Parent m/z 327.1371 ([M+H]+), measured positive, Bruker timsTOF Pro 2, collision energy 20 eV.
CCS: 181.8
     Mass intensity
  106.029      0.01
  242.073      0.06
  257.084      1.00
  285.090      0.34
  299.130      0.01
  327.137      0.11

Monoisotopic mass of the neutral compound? 326.1291
Formula: C16H15FN6O
What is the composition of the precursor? C16H16FN6O+
Tentative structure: CC(C)n1nnnc1-c1ccc(NC(=O)c2ccncc2)cc1F
